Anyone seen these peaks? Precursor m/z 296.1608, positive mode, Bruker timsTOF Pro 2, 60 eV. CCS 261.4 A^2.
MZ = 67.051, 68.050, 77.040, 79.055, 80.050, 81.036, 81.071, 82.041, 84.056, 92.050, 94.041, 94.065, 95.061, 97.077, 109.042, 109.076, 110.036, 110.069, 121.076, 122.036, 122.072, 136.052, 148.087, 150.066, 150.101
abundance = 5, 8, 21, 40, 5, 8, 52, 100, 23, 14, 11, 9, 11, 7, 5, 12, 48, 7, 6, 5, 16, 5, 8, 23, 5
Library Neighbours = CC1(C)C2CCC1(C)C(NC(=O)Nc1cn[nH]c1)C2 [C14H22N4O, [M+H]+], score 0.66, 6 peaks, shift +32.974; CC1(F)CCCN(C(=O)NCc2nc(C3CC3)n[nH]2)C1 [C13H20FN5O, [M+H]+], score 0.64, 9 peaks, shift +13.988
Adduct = [M+H]+
Candidate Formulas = C14H27ClFNS (-0.5 ppm), C14H21N3O4 (+1.1 ppm), C12H26FN3S2 (-5.7 ppm), C12H20F3N3O2 (+9.4 ppm); 19 CHNOPSFCl formulas within 10 ppm
Formula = C14H21N3O4
Precursor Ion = C14H22N3O4+
Fragments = 110.036 C4H4N3O+, 82.041 C3H4N3+, 81.071 C6H9+
Name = 2-methyl-2-[4-(2-methyloxane-4-amido)-1H-pyrazol-1-yl]propanoic acid
Smiles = CC1CC(C(=O)Nc2cnn(C(C)(C)C(=O)O)c2)CCO1
